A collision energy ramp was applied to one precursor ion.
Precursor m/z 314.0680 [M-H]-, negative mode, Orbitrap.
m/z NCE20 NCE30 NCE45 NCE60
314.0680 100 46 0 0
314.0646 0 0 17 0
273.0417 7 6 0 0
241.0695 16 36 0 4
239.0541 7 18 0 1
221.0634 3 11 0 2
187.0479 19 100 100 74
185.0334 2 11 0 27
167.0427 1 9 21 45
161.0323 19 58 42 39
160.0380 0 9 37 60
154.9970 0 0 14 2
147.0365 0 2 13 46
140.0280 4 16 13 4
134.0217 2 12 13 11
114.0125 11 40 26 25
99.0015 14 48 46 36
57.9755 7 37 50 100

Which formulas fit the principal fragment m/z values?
187.0479 C8H6F3N2-, 185.0334 C8H4F3N2-, 167.0427 C8H5F2N2-, 161.0323 C6H4F3N2-, 160.0380 C7H5F3N-, 147.0365 C8H4FN2-, 140.0280 C5H6N3S-, 114.0125 C3H4N3S-
Formula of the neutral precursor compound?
C12H12F3N5S
Which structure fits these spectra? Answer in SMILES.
Cc1nnc(N2CC(Nc3ccc(C(F)(F)F)cn3)C2)s1
Name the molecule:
N-[1-(5-Methyl-1,3,4-thiadiazol-2-yl)azetidin-3-yl]-5-(trifluoromethyl)pyridin-2-amine
